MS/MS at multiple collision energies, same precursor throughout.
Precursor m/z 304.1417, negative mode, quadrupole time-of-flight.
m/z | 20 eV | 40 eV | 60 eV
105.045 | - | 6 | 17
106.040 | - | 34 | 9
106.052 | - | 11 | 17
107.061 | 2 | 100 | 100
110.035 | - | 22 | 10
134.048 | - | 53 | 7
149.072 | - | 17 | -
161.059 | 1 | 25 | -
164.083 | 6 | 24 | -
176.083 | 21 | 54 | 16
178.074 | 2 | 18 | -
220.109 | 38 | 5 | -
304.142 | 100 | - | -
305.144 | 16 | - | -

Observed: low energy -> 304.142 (C14H18N5O3-) base peak; high energy -> 107.061 (C6H7N2-) base peak.
Anyone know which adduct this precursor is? [M-H]-
Label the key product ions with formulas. 220.109 C11H14N3O2-, 178.074 C7H8N5O-, 176.083 C9H10N3O-, 164.083 C8H10N3O-, 149.072 C8H9N2O-, 110.035 C4H4N3O-, 107.061 C6H7N2-, 106.040 C5H4N3-
Neutral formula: C14H19N5O3
SMILES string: C1c2c(C(=O)N(C)Cc3nc(C)no3)n[nH]c2C(C)OC1C
